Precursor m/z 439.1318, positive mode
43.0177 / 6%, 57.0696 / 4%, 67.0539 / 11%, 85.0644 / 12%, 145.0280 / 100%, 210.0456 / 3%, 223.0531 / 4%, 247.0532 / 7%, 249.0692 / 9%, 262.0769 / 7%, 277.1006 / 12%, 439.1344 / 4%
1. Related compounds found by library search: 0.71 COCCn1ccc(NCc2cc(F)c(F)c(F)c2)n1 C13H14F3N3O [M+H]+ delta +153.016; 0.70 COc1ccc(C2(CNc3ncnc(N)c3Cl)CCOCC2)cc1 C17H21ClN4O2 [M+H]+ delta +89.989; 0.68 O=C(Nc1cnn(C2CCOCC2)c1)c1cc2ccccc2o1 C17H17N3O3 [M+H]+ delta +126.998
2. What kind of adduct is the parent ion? [M+H]+
3. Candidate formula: C23H22N2O5S
4. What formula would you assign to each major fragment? 277.1006 C14H17N2O2S+, 85.0644 C5H9O+, 67.0539 C5H7+
5. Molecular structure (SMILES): COc1ccc(OC)c2sc(N(CC3CCCO3)C(=O)c3cc4ccccc4o3)nc12
6. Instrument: Orbitrap ID-X
7. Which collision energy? NCE 45%
